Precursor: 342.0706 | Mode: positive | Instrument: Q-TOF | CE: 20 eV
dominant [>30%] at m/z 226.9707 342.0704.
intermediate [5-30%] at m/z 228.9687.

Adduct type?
[M+H]+
Computed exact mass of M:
341.0627
Proposed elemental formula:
C15H20BrNO3
Note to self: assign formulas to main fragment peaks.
226.9707 C9H8BrO2+
Rings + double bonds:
6
What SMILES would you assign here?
OCC1CCN(Cc2cc3c(cc2Br)OCCO3)CC1
